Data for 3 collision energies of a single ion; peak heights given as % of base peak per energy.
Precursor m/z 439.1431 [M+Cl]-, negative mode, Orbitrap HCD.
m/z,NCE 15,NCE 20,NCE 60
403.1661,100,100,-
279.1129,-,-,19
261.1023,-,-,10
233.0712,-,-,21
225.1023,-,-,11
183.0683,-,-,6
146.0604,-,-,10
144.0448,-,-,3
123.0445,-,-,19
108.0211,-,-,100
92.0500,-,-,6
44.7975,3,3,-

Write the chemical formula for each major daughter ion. 403.1661 C24H23N2O4-, 279.1129 C17H15N2O2-, 261.1023 C17H13N2O-, 233.0712 C15H9N2O-, 225.1023 C14H13N2O-, 146.0604 C9H8NO-, 123.0445 C7H7O2-. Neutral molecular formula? C24H24N2O4. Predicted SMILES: COc1ccc(OC(C)C(=O)Nc2ccccc2C(=O)NCc2ccccc2)cc1.
